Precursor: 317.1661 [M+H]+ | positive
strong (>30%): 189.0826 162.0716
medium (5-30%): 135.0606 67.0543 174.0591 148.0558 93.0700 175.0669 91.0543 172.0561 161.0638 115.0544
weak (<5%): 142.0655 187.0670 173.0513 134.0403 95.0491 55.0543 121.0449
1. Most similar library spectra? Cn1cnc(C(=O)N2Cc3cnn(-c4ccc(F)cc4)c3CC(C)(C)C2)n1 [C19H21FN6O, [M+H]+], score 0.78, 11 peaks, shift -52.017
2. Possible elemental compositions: C18H21FN2O2 (+0.4 ppm), C8H19F3N8O2 (+1.6 ppm), C11H21FN8S (-1.8 ppm), C13H22ClFN6 (+3.1 ppm); 17 CHNOPSFCl formulas within 5 ppm
3. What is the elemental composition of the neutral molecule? C18H21FN2O2
4. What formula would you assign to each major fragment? 189.0826 C11H10FN2+; 175.0669 C10H8FN2+; 174.0591 C10H7FN2+; 172.0561 C11H7FN+; 135.0606 C9H8F+; 93.0700 C7H9+; 91.0543 C7H7+; 67.0543 C5H7+
5. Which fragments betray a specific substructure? 91.0543 = benzyl/tropylium
6. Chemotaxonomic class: Organoheterocyclic compounds > Isoindoles and derivatives > Isoindoles
7. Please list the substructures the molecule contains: alcohol, benzene ring, imidazole, aryl fluoride
8. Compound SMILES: OC1CCC(C(O)CC2c3c(F)cccc3-c3cncn32)CC1
9. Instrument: Orbitrap ID-X
10. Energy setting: NCE 60
